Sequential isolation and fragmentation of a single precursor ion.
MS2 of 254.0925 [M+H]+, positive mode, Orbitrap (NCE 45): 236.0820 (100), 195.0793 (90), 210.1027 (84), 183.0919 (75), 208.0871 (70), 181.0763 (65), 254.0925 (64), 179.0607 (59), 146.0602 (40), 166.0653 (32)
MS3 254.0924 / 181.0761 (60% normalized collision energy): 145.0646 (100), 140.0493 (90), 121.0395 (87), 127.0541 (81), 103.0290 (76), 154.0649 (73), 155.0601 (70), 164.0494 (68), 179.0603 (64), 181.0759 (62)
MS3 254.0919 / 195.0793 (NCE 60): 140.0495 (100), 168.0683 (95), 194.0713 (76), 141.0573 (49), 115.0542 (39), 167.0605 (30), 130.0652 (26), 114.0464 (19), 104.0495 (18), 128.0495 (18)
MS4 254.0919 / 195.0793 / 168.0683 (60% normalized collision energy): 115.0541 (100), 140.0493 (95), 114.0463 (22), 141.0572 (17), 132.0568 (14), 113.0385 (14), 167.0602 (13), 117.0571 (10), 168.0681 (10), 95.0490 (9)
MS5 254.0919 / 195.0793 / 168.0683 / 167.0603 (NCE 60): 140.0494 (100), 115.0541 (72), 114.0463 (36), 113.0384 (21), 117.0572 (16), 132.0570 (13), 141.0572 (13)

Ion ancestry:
C14H12N3O2+, minus C2H3O2 gives C12H9N3+, minus CHN gives C11H8N2+, minus H gives C11H7N2+
FORMULA	C14H11N3O2
SMILES	Cn1nc(C(=O)O)c2c(-c3ccccc3)ccnc21
